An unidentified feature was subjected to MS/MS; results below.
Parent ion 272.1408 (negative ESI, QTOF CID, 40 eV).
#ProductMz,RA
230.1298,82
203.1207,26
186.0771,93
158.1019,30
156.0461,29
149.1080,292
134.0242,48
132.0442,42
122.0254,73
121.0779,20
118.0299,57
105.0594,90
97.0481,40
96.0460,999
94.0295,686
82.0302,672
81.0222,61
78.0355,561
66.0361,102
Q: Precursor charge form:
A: [M-H]-
Q: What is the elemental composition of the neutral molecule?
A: C15H19N3O2
Q: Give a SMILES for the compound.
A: CCNCc1cccc(NC(=O)Cc2cc(C)on2)c1
